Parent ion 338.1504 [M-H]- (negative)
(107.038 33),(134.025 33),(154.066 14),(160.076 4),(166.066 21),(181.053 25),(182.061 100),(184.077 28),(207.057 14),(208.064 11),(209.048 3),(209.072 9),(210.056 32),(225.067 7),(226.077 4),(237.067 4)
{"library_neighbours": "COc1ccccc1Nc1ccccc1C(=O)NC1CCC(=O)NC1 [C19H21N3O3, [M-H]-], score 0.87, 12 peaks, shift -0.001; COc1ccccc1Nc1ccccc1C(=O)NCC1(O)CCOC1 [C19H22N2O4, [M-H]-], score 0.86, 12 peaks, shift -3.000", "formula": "C19H21N3O3", "smiles": "COc1ccccc1Nc1ccccc1C(=O)N1CCC(C(N)=O)C1", "name": "1-{2-[(2-methoxyphenyl)amino]benzoyl}pyrrolidine-3-carboxamide", "instrument": "Bruker timsTOF Pro 2", "collision_energy": "60 eV", "ccs": "178.7"}
